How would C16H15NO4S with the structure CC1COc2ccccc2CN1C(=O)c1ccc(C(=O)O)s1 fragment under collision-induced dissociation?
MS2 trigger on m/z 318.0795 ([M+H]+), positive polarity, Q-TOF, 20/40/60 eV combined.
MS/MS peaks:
Large (> 30 %): 154.980 [C6H3O3S+]	212.038 [C9H10NO3S+] | Medium (5–30 %): 82.996 [C4H3S+]	110.991 [C5H3OS+] | Small (≤ 5 %): 318.080 [C16H16NO4S+]
